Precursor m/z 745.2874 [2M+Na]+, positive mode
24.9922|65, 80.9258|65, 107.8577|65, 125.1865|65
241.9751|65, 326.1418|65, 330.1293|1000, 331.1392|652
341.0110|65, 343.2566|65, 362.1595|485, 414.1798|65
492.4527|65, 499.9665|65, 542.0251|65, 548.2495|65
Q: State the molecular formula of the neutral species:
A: C17H22F3NO4
Q: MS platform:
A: Bruker timsTOF Pro 2
Q: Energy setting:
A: 40 eV
Q: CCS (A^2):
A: 254.8
